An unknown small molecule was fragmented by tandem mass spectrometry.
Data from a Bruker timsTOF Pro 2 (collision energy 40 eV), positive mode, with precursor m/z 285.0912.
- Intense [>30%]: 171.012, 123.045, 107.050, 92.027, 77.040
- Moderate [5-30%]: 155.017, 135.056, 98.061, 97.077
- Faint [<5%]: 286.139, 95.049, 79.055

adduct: [M+H]+
neutral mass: 284.0831
precursor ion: C12H17N2O4S+
fragments: 171.012 C7H7O3S+; 155.017 C7H7O2S+; 107.050 C7H7O+; 92.027 C6H4O+; 77.040 C6H5+
diagnostic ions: 77.040 = phenyl
formula: C12H16N2O4S
rdbe: 6
groups: lactam, methoxy, sulfonamide, benzene ring
name: 1-(4-methoxybenzenesulfonyl)-1,4-diazepan-5-one
smiles: COc1ccc(S(=O)(=O)N2CCNC(=O)CC2)cc1
